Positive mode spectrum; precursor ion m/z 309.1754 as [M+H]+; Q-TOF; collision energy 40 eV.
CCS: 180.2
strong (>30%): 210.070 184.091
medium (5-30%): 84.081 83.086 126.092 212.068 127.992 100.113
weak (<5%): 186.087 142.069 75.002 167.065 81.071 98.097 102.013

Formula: C15H24N4OS
Name: N-(5-cyclohexyl-1,3,4-thiadiazol-2-yl)-2,2-dimethylpyrrolidine-1-carboxamide
Smiles: C1CCC(C)(C)N1C(=O)Nc1nnc(C2CCCCC2)s1
